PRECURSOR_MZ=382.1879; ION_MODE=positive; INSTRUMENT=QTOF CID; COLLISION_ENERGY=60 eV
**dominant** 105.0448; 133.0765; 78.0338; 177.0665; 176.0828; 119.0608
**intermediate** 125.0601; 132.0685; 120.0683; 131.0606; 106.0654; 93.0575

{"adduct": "[M+H]+", "neutral_mass": "381.1801", "precursor_ion": "C20H24N5O3+", "formula": "C20H23N5O3", "rdbe": "12", "smiles": "COc1ccc(-c2noc(N3CCC(Nc4cccnc4)CC3)n2)cc1OC"}
